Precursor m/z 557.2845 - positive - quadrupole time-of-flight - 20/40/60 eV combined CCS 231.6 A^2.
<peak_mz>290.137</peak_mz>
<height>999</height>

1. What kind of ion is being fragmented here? [2M+Na]+
2. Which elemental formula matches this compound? C14H21NO4
